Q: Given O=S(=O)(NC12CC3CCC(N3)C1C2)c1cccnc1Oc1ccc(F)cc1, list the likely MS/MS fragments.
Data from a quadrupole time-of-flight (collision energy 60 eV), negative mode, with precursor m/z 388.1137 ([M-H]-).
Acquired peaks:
77.965 10% <NO2S->
94.030 13% <C5H4NO->
111.025 100% <C6H4FO->
133.045 4%
172.055 6%
188.051 92%
201.059 9%
230.126 4%
